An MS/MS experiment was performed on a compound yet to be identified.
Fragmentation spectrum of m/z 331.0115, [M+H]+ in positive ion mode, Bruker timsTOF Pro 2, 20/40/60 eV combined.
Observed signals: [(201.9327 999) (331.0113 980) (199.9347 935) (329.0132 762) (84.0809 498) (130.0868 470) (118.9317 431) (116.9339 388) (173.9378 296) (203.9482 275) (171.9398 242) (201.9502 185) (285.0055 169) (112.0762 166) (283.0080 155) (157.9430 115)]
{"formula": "C12H15BrN2O2S", "smiles": "NC(=O)CN(C(=O)c1cc(Br)cs1)C1CCCC1", "name": "2-[1-(4-bromothiophen-2-yl)-N-cyclopentylformamido]acetamide"}
